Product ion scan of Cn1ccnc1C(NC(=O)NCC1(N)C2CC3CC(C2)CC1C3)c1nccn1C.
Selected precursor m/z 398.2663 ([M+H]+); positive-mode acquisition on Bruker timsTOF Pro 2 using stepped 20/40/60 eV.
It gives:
{"peakList": [[218.104, 100, "C10H12N5O+"], [175.098, 91, "C9H11N4+"], [398.266, 22, "C21H32N7O+"], [107.061, 10], [164.143, 6, "C11H18N+"], [136.051, 4, "C6H6N3O+"], [181.169, 3, "C11H21N2+"], [148.087, 3], [192.125, 2, "C9H14N5+"], [134.071, 2]]}
